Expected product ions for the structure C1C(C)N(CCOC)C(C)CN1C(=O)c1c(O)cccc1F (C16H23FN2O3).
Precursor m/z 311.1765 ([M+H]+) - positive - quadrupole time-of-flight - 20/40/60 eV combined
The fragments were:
mz: 311.1770 173.1657 139.0198 116.1077 236.1092 254.1199 98.0969 84.0811 141.1393 83.0295 102.0920 279.1517
Abund: 100 88 35 21 16 12 9 8 7 5 3 2
label: [C16H24FN2O3+] [C9H21N2O+] [C7H4FO2+] [C6H14NO+] [C13H15FNO2+] [C13H17FNO3+] [C6H12N+] [C5H10N+] [C8H17N2+] [C5H4F+] [C5H12NO+] [C15H20FN2O2+]
